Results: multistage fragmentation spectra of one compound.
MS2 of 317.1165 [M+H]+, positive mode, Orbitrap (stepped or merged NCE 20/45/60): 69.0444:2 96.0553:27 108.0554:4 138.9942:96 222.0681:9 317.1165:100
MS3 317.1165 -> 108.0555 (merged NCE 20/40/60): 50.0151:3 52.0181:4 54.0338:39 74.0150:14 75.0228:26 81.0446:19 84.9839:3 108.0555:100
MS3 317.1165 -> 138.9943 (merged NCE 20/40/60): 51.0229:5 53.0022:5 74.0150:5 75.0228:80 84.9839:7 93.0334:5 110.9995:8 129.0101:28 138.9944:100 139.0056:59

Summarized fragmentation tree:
C16H18ClN4O+ -(C11H12ClNO)-> C5H6N3+
C16H18ClN4O+ -(C9H14N4)-> C7H4ClO+
{"formula": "C16H17ClN4O", "smiles": "O=C(c1ccccc1Cl)N1CCC(Nc2ccncn2)CC1"}
